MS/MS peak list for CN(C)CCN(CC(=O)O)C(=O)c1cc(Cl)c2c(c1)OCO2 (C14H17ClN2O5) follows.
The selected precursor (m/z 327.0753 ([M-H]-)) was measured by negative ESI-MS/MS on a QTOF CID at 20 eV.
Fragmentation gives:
Ion m/z|relative abundance
150.997|4
153.011|3
154.992|7
174.056|5
175.027|5
181.007|5
195.009|8
202.051|6
208.017|3
210.033|6
211.004|13
212.012|37
217.098|12
219.115|3
238.028|13
247.108|3
253.075|29
265.077|7
283.085|23
327.074|100
Ion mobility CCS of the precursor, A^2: 190.0
